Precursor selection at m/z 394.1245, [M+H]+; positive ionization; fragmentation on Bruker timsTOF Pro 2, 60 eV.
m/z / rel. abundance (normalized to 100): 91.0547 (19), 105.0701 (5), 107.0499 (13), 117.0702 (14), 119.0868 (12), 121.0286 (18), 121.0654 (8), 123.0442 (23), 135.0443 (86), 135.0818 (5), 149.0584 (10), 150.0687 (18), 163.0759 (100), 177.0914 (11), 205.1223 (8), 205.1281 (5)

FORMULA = C18H23N3O3S2
FRAGMENTS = 163.0759 C10H11O2+; 135.0443 C8H7O2+; 123.0442 C7H7O2+; 121.0286 C7H5O2+; 91.0547 C7H7+
SMILES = Cc1nnc(SCC(=O)NC(c2ccc3c(c2)OCCCO3)C(C)C)s1
